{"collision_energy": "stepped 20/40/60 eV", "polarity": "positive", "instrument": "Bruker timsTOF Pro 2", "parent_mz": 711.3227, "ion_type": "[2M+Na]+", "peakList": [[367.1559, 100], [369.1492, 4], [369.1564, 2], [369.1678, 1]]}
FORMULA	C18H24N4OS
RDBE	9
